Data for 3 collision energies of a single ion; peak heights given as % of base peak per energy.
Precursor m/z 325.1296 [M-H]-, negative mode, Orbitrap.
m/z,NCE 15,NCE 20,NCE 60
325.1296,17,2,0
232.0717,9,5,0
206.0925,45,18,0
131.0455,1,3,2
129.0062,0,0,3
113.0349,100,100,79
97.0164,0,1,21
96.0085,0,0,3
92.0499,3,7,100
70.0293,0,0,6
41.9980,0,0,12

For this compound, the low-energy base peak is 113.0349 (C4H5N2O2-) and the high-energy base peak is 92.0499 (C6H6N-).
Elemental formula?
C17H18N4O3
SMILES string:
O=C(CCC(=O)Nc1ccccc1)NNC(=O)Nc1ccccc1
